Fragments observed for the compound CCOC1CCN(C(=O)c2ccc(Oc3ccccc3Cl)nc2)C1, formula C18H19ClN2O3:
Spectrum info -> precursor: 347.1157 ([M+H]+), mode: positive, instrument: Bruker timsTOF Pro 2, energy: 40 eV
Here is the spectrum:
strong (>30%): 204.022 [C11H7ClNO+] 232.017 [C12H7ClNO2+] 234.033 [C12H9ClNO2+] 347.116 [C18H20ClN2O3+]
medium (5-30%): 78.035 [C5H4N+] 86.024 106.029 [C6H4NO+] 114.056 [C5H8NO2+] 142.087 [C7H12NO2+] 169.053 198.056 [C12H8NO2+] 206.037 [C11H9ClNO+] 311.140 [C18H19N2O3+]
weak (<5%): 95.013 [C5H3O2+] 138.011 164.027 171.068 176.028 [C10H7ClN+] 180.022 301.074 [C16H14ClN2O2+]
